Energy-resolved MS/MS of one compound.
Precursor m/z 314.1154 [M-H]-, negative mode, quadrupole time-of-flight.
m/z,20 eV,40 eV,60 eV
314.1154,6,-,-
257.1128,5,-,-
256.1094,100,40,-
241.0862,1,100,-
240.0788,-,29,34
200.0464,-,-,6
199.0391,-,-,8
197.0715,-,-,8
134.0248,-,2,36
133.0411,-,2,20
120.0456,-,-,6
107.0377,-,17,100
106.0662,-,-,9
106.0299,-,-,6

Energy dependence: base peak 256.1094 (C14H14N3O2-) at low CE -> 107.0377 (C6H5NO-) at high CE.
{"fragments": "256.1094 C14H14N3O2-, 240.0788 C13H10N3O2-, 134.0248 C7H4NO2-, 133.0411 C7H5N2O-, 107.0377 C6H5NO-", "formula": "C16H17N3O4", "smiles": "CN(C(=O)c1cnn(C2CC2)c1)c1ccc(OCC(=O)O)cc1"}
